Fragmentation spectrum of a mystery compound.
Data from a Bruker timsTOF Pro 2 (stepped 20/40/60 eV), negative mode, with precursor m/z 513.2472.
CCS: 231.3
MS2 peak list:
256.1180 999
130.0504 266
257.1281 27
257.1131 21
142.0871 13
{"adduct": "[2M-H]-", "formula": "C12H19NO5", "smiles": "O=C(O)C1CN(C(=O)CCC2CCCO2)CCO1"}
